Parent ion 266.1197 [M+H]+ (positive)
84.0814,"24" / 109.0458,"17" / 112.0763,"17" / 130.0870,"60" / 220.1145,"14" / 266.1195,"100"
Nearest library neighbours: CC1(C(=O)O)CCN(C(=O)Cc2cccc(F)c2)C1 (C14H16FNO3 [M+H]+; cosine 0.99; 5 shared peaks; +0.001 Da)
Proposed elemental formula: C14H16FNO3
Losses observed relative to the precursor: CH2O2 (formic acid (or H2O + CO)) to 220.1145
Are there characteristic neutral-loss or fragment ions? 109.0458 = fluorobenzyl
Q: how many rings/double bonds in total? 7
Structure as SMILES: CC1(C(=O)O)CCN(C(=O)Cc2ccc(F)cc2)C1
MS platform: Bruker timsTOF Pro 2
Collision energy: 20 eV
